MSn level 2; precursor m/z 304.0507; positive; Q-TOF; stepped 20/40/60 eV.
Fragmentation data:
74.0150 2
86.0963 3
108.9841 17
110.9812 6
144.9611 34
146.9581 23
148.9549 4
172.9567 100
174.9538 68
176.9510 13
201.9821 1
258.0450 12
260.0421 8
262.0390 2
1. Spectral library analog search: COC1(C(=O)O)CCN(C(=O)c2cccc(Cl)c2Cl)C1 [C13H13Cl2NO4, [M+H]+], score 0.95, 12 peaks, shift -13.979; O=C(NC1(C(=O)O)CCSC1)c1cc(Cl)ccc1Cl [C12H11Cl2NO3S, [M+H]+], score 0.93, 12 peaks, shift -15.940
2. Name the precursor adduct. [M+H]+
3. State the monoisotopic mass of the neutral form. 303.0429
4. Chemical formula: C13H15Cl2NO3
5. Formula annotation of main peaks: 258.0450 C12H14Cl2NO+; 172.9567 C7H3Cl2O+; 144.9611 C6H3Cl2+; 108.9841 C6H2Cl+
6. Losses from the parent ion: CH2O2 (formic acid (or H2O + CO)) to 258.0450
7. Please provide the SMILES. CC(C)CC(NC(=O)c1ccc(Cl)cc1Cl)C(=O)O
